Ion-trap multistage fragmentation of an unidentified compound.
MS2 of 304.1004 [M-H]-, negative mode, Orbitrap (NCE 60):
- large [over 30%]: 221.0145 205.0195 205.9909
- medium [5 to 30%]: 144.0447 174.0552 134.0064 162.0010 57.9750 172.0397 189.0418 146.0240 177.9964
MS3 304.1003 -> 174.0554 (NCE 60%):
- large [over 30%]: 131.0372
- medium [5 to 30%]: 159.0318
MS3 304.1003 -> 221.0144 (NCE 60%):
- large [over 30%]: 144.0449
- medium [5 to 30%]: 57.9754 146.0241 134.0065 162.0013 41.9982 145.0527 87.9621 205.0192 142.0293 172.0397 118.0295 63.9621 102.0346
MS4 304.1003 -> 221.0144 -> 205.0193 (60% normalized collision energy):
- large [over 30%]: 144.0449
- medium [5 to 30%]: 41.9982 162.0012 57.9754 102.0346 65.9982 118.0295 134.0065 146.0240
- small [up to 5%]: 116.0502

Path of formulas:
C16H18NO3S- -(C6H10OS)-> C10H8NO2-
C16H18NO3S- -(C6H11)-> C10H7NO3S- -(O)-> C10H7NO2S-
Q: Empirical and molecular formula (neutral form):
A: C16H19NO3S
Q: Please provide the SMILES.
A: c12ccccc1c(O)c([S+]([O-])C1CCCCC1)c(=O)n2C
